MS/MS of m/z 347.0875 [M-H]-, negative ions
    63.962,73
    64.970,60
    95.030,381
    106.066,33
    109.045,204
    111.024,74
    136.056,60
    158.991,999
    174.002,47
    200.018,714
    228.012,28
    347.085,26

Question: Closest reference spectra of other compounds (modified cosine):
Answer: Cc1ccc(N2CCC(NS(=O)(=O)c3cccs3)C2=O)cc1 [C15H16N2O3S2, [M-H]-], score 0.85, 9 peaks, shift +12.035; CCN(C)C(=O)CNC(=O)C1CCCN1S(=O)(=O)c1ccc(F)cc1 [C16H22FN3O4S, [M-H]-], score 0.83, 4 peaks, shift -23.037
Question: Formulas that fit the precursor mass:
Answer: C10H17N6O6P (+0.2 ppm), C7H13ClF4N10 (-0.4 ppm), C17H17FN2O3S (+1.1 ppm), C10H23ClFN4O2PS (-1.2 ppm); 53 CHNOPSFCl formulas within 5 ppm
Question: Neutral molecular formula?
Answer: C17H17FN2O3S
Question: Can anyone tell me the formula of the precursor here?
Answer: C17H16FN2O3S-
Question: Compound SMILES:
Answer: Cc1ccc(N2CCC(NS(=O)(=O)c3cccc(F)c3)C2=O)cc1
Question: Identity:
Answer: 3-FLUORO-N-[1-(4-METHYLPHENYL)-2-OXOPYRROLIDIN-3-YL]BENZENE-1-SULFONAMIDE
Question: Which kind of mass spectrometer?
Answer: Orbitrap ID-X
Question: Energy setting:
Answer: NCE 45%
